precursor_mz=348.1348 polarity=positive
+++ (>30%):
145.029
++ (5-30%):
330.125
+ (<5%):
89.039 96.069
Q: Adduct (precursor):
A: [M+H]+
Q: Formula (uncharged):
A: C20H17N3O3
Q: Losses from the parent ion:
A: H2O (water) to 330.125
Q: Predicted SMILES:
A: O=C(Nc1cccc(OCCn2ccnc2)c1)c1coc2ccccc12
Q: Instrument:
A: Bruker timsTOF Pro 2
Q: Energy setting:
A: 40 eV
Q: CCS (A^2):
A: 180.6
